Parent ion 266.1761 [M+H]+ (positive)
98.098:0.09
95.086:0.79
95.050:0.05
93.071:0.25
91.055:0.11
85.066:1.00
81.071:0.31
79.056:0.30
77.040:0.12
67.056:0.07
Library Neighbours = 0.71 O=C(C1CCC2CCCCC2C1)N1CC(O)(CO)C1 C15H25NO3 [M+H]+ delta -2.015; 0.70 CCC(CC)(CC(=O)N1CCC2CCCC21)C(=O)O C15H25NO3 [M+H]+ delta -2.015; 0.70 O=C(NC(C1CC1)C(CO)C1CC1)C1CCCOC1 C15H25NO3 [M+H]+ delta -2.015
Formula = C15H23NO3
Fragments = 95.086 C7H11+, 85.066 C5H9O+, 81.071 C6H9+
Rdbe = 5
Smiles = COC(=O)CC(NC(=O)CC1=CCCCC1)C1CC1
Instrument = Bruker timsTOF Pro 2
Collision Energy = 60 eV
